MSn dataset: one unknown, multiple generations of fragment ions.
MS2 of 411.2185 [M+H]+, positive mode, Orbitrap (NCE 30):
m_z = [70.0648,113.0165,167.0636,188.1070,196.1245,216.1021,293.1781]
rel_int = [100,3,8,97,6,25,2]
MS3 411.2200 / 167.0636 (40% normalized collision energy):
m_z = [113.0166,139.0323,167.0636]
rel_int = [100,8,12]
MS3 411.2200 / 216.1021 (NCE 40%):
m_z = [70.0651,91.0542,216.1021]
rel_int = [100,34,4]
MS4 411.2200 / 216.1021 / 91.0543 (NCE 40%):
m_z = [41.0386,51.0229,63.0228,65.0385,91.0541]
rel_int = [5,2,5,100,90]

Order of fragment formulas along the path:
C23H28FN4O2+, minus C10H14FN3 gives C13H14NO2+, minus C6H7NO2 gives C7H7+
Molecular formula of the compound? C23H27FN4O2
Resolved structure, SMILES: O=C(C1CCCN1C(=O)Cc1ccccc1)N1CCCN(c2ncccc2F)CC1
